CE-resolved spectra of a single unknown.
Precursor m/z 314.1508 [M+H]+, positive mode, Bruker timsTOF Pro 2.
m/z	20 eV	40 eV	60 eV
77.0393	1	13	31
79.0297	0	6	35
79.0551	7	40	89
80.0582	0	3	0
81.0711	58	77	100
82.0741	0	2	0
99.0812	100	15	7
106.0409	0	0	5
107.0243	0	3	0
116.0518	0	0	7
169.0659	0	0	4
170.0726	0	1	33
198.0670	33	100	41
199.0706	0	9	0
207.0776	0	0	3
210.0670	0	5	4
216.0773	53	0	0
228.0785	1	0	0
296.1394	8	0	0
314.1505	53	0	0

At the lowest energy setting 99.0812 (C6H11O+) is the base peak; at the highest, 81.0711 (C6H9+) is.
Fragments: 216.0773 C11H10N3O2+; 198.0670 C11H8N3O+; 170.0726 C10H8N3+; 99.0812 C6H11O+; 81.0711 C6H9+; 79.0551 C6H7+; 79.0297 C4H3N2+; 77.0393 C6H5+
Formula: C17H19N3O3
Smiles: O=C(Nc1ccccc1OCC1CCCCO1)c1cnccn1
